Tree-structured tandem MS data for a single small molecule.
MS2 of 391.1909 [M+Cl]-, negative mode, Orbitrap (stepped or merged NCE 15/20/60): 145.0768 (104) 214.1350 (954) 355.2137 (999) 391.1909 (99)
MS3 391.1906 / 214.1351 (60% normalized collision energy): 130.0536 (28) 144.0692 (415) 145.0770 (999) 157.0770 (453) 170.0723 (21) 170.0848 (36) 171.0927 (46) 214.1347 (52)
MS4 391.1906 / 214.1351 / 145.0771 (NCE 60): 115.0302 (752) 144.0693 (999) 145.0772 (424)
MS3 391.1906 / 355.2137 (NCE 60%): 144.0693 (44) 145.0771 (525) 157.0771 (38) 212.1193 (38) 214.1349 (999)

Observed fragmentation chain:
C20H28ClN4O2-, minus C7H12ClNO2 gives C13H16N3-, minus C4H7N gives C9H9N2-
C20H28ClN4O2-, minus ClH gives C20H27N4O2-
Deduce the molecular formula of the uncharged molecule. C20H28N4O2. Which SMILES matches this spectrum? CCNC(=O)CCCC(=O)N1CCCC(c2nc3ccc(C)cc3[nH]2)C1.
